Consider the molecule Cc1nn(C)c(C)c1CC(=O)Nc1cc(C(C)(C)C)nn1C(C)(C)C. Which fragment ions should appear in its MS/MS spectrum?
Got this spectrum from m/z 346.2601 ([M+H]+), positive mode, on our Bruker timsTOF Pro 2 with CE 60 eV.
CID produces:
82.066 (54)
84.056 (121)
123.092 (1000) C7H11N2+
140.119 (116) C7H14N3+
151.087 (257) C8H11N2O+
Collision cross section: 188.7
